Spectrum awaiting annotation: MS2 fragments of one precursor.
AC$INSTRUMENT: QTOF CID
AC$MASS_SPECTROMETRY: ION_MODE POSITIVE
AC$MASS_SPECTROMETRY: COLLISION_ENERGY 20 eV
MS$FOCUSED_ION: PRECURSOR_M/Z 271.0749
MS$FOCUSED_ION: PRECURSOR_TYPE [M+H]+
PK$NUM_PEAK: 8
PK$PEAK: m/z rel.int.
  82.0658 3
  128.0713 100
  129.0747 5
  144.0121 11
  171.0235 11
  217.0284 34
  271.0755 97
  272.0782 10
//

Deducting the [M+H]+ adduct from the precursor gives 271.0749 - 1.0073 = 270.0676 Da.
Taking C11H14N2O4S from the 40 candidates at 10 ppm (+0.7 ppm error, RDBE 6).
Subformula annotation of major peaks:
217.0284 C7H9N2O4S+, loss of C4H6
171.0235 C6H7N2O2S+, loss of C5H8O2
144.0121 C5H6NO2S+, loss of C6H9NO2
128.0713 C6H10NO2+, loss of C5H5NO2S
82.0658 C5H8N+, loss of C6H7NO4S
This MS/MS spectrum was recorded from O=C(O)CN(C1CCC1)S(=O)(=O)c1cccnc1, which has the formula C11H14N2O4S.
